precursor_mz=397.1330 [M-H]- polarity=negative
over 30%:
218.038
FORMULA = C22H23ClN2O3
FRAGMENTS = 218.038 C12H9ClNO-
SMILES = O=C(Nc1ccccc1Oc1ccccc1Cl)C1CCN(C(=O)C2CC2)CC1
INSTRUMENT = Bruker timsTOF Pro 2
COLLISION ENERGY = stepped 20/40 eV
CCS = 198.8
